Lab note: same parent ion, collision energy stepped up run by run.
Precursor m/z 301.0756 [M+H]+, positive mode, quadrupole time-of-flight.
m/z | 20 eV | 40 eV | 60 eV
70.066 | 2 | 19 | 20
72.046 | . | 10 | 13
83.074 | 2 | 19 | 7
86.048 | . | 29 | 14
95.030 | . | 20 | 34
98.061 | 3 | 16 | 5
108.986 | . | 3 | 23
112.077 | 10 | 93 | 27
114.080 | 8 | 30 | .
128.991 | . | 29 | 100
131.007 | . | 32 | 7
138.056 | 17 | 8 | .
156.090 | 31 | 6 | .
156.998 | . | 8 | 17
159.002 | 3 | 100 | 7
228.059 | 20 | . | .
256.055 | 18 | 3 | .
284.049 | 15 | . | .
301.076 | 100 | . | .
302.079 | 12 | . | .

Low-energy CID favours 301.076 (C13H15ClFN2O3+), whereas high-energy CID favours 128.991 (C6H3ClF+).
- Annotated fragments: 284.049 C13H12ClFNO3+, 256.055 C12H12ClFNO2+, 228.059 C11H12ClFNO+, 159.002 C7H5ClFO+, 156.090 C7H12N2O2+, 131.007 C6H5ClF+, 128.991 C6H3ClF+, 114.080 C5H10N2O+
- Which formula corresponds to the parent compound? C13H14ClFN2O3
- Proposed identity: 1-[2-(2-chloro-4-fluorophenoxy)acetyl]pyrrolidine-3-carboxamide
- Give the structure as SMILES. NC(=O)C1CCN(C(=O)COc2ccc(F)cc2Cl)C1
